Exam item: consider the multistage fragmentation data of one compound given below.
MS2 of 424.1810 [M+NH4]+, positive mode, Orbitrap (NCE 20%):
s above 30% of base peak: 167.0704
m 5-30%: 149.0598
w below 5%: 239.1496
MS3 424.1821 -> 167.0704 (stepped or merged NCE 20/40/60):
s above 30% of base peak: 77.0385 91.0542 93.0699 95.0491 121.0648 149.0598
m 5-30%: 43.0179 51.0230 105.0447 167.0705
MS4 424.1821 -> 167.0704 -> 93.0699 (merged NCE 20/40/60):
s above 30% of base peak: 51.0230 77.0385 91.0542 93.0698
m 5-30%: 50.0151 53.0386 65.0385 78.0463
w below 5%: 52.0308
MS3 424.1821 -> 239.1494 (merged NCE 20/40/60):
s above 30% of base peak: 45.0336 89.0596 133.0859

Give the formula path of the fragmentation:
C17H30NO11+ -(C8H19NO8)-> C9H11O3+ -(C2H2O3)-> C7H9+
1. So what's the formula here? C17H26O11
2. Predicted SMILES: CC(=O)OC1(C)CC(O)C2(O)C=COC(OC3OC(CO)C(O)C(O)C3O)C12
3. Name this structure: 8-O-Acetylharpagide
4. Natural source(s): Ajuga decumbens, Ajuga reptans, Scrophularia scorodonia, among others
